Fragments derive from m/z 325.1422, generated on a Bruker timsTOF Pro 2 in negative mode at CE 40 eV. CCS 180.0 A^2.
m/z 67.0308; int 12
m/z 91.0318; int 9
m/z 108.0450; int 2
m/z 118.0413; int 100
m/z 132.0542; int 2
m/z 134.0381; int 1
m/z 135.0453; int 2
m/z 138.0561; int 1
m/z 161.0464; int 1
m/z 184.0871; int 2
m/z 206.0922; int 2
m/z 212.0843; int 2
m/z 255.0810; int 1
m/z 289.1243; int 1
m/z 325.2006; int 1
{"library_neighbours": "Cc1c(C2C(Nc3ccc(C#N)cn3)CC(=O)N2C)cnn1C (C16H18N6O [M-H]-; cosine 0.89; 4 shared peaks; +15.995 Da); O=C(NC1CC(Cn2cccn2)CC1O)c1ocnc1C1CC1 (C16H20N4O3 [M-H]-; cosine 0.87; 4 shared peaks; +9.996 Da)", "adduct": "[M-H]-", "neutral_mass": "326.1491", "candidate_formulas": "C16H18N6O2 (+1.1 ppm), C13H24F2N2O3S (+5.8 ppm), C17H27O2PS (+7.8 ppm), C16H23FN2O2S (+9.3 ppm); 45 CHNOPSFCl formulas within 10 ppm", "formula": "C16H18N6O2", "rdbe": "11", "smiles": "O=C(NC1CC(Cn2cccn2)CC1O)c1ccc2ncnn2c1"}
